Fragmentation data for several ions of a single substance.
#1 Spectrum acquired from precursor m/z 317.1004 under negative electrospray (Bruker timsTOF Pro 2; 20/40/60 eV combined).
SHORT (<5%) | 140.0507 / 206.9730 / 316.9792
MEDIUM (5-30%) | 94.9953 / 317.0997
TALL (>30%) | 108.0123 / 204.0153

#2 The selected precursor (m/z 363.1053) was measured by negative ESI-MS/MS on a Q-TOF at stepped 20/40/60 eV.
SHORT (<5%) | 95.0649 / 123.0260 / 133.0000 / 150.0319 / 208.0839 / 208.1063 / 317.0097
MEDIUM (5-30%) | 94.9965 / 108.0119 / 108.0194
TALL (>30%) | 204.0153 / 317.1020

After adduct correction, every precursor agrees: 318.1077 from 317.1004 as [M-H]-; 318.1071 from 363.1053 as [M+HCOO]-.
- Empirical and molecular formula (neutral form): C13H22N2O3S2
- Fragment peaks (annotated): from the [M-H]- precursor, 204.0153 C7H10NO2S2-, 108.0123 C2H6NO2S-, 94.9953 C5H3S-
- 2D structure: CN(C)S(=O)(=O)c1ccc(CCNC(=O)C(C)(C)C)s1
